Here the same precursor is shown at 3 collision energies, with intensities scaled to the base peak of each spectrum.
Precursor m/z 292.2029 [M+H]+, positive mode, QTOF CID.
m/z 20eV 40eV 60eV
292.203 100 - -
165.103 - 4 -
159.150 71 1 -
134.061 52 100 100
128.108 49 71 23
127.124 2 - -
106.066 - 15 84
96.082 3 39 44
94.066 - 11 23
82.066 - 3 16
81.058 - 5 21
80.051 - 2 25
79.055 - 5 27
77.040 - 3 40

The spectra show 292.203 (C16H26N3O2+) as the strongest signal at low energy, with 134.061 (C8H8NO+) taking its place at high energy.
Q: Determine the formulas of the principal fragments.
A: 159.150 C8H19N2O+; 134.061 C8H8NO+; 128.108 C7H14NO+; 106.066 C7H8N+; 96.082 C6H10N+; 94.066 C6H8N+; 82.066 C5H8N+; 81.058 C5H7N+
Q: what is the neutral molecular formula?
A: C16H25N3O2
Q: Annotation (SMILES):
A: COC1CC(CN(C)C(=O)Cc2ccc(C)nc2)N(C)C1
